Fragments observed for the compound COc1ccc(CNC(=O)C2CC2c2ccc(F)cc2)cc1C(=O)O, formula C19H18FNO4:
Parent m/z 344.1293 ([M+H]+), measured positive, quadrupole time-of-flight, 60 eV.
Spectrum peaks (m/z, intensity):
77.0388 61 C6H5+
91.0544 3 C7H7+
105.0338 55 C7H5O+
109.0450 6 C7H6F+
115.0545 10 C9H7+
125.0387 2 C10H5+
133.0287 100 C8H5O2+
135.0438 3 C8H7O2+
135.0606 6 C9H8F+
145.0449 13 C10H6F+
165.0547 10 C9H9O3+
CCS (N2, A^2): 187.3
